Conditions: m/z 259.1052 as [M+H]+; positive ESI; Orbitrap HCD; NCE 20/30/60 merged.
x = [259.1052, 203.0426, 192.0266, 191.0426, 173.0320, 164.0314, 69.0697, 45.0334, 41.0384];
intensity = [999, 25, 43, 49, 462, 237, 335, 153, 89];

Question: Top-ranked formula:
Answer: C12H13F3N2O
Question: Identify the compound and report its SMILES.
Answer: CC(C)C1COC(c2ccc(C(F)(F)F)cn2)=N1
